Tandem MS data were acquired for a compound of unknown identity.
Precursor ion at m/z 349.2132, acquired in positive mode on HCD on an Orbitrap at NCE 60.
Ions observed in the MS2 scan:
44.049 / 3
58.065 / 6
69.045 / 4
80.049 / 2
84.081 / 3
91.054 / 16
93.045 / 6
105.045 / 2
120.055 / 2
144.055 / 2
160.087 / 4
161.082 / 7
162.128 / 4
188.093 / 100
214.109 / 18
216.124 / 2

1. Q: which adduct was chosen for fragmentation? [M+H]+
2. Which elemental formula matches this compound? C20H24N6
3. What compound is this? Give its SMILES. c1ccc(CCCN2CCN(c3cc(-n4cccn4)ncn3)CC2)cc1
4. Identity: 4-[4-(3-phenylpropyl)piperazin-1-yl]-6-(1H-pyrazol-1-yl)pyrimidine
